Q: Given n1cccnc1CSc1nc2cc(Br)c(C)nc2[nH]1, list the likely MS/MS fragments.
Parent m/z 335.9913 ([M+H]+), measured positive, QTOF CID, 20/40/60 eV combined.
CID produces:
INTENSE (30-100%): 335.992, 303.012, 302.004
MODERATE (5-30%): 249.986, 242.947, 224.094, 223.982, 211.982, 164.028, 133.064, 125.017, 106.053, 105.046, 94.053, 81.045
FAINT (0-5%): 274.993, 223.085, 184.971, 120.056
Ion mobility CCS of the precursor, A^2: 165.1
